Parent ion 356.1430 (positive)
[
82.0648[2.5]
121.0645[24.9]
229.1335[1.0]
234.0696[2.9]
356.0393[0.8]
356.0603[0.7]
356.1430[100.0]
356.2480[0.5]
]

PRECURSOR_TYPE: [M+H]+. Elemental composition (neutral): C19H21N3O2S. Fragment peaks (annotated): 121.0645 C8H9O+. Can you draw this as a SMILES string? c1ccc(CN2CCC(c3nnc(-c4ccsc4)o3)CC2)cc1OC. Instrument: Orbitrap ID-X. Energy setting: NCE 20.
